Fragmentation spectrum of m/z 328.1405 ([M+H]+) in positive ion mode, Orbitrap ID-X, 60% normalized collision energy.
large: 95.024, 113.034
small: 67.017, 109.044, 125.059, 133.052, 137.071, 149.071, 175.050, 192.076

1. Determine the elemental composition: C16H17N5O3
2. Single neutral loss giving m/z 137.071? C9H9N3O2
3. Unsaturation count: 11
4. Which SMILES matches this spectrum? COc1cccc(-c2nnc(NC(=O)c3ccnn3C(C)C)o2)c1
